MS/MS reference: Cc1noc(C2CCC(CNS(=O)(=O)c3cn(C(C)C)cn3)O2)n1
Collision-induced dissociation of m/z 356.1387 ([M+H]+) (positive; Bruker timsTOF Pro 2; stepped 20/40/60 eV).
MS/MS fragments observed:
strong (>30%): 356.140
medium (5-30%): 190.065 173.039 167.081 130.992 111.092 80.050
weak (<5%): 314.092 272.107 157.044 148.018 111.056
